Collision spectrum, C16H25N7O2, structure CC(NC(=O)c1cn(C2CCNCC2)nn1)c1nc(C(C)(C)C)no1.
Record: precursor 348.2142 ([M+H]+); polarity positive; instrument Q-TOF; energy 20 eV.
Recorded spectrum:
- strong [30-100%]: 84.0816, 348.2152
- medium [5-30%]: 82.0658, 151.0877, 265.1415
- weak [0-5%]: 113.1082, 222.1353, 237.1349
